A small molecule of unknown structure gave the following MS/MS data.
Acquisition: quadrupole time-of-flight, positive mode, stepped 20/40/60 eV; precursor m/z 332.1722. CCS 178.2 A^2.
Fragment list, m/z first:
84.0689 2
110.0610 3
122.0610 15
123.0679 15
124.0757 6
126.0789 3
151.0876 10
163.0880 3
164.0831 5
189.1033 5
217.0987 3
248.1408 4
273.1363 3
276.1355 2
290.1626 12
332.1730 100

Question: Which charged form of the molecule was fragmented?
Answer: [M+H]+
Question: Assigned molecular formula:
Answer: C16H21N5O3
Question: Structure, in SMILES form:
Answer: COc1ccnc(CN2CCC(NC(C)=O)(c3nc(C)no3)C2)c1
